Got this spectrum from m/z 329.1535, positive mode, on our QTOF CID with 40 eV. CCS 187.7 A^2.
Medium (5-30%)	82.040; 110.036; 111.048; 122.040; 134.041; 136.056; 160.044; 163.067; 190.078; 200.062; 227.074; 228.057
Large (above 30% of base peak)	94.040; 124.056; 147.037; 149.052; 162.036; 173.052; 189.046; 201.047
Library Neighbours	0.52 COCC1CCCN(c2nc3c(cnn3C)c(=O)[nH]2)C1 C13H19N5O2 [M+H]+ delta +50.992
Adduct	[M+H]+
Neutral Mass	328.1448
Formula	C16H17FN6O
Fragments	147.037 C8H4FN2+, 94.040 C4H4N3+, 82.040 C3H4N3+
Smiles	CC(C)(C)n1cc(NC(=O)c2cn(-c3ccc(F)cc3)nn2)cn1
Name	N-(1-tert-butyl-1H-pyrazol-4-yl)-1-(4-fluorophenyl)-1H-1,2,3-triazole-4-carboxamide
